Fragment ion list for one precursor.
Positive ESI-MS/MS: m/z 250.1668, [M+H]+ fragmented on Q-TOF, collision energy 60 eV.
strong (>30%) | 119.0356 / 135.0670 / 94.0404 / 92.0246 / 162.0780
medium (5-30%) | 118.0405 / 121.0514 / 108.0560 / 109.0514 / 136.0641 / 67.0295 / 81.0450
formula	C12H19N5O
groups	methoxy, aniline nitrogen, imidazole, pyrimidine
smiles	COCCN(CC(C)C)c1ncnc2nc[nH]c12
